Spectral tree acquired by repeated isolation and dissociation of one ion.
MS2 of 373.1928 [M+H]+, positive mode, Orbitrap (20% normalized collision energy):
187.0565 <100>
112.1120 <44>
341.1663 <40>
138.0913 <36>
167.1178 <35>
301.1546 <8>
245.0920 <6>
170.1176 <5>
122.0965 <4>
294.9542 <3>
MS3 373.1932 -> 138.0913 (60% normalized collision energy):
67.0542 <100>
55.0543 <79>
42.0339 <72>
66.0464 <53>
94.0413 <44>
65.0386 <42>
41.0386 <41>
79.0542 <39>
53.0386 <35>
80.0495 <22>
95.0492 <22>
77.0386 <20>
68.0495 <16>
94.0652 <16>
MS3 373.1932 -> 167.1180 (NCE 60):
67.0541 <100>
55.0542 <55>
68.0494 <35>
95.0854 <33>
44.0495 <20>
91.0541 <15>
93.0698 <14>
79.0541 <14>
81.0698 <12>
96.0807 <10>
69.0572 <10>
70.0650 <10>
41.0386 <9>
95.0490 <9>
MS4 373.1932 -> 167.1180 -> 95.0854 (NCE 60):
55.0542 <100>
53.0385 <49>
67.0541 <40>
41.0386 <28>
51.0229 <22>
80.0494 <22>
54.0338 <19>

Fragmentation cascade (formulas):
C18H27F2N2O4+ -(C10H15F2NO3)-> C8H12NO+
C18H27F2N2O4+ -(C9H12F2O3)-> C9H15N2O+ -(C2H4N2O)-> C7H11+
Question: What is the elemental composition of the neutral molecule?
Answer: C18H26F2N2O4
Question: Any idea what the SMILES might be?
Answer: COc1ccc(CNC(=O)N2CCCC(C)(OC)CC2)cc1OC(F)F
